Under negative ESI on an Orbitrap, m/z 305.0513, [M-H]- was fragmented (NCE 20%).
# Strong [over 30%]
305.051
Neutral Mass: 306.0587
Formula: C13H11FN4O2S
